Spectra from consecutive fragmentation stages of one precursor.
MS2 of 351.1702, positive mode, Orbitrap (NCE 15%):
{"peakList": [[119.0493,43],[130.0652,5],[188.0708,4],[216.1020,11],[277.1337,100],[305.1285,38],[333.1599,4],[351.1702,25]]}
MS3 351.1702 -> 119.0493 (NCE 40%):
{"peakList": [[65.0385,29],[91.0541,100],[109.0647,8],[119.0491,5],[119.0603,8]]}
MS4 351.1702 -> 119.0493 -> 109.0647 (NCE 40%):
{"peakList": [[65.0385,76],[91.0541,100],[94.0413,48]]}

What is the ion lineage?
C21H23N2O3+ -(C13H16N2O2)-> C8H7O+
Adduct: [M+H]+
Formula: C21H22N2O3
Name: ethyl 3-indol-3-yl-2-[(4-methylphenyl)carbonylamino]propanoate
Smiles: CCOC(=O)C(Cc1c[nH]c2ccccc12)NC(=O)c1ccc(C)cc1
